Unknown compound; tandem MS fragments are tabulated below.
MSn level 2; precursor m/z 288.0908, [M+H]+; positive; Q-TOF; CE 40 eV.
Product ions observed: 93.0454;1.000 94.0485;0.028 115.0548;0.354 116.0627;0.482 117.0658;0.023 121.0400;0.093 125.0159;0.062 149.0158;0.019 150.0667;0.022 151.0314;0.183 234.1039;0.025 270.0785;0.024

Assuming [M+H]+, subtracting the adduct gives 288.0908 - 1.0073 = 287.0835 Da for the neutral.
Formula: C15H14ClN3O, +3.4 ppm, RDBE 10 (one of 34 candidates at 10 ppm).
Sub-formulas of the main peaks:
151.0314 C9H8Cl+, loss of C6H7N3O
125.0159 C7H6Cl+, loss of C8H9N3O; chlorobenzyl
121.0400 C6H5N2O+, loss of C9H10ClN
116.0627 C9H8+, loss of C6H7ClN3O
115.0548 C9H7+, loss of C6H8ClN3O
93.0454 C5H5N2+, loss of C10H10ClNO
Substructure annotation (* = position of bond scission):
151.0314 *C1CC1c1cccc(Cl)c1
125.0159 *C(*)c1cccc(Cl)c1
121.0400 *C(=O)c1cnc(C)cn1
116.0627 *c1cccc(C2CC2*)c1
What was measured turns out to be Cc1cnc(C(=O)NC2CC2c2cccc(Cl)c2)cn1, i.e. C15H14ClN3O.
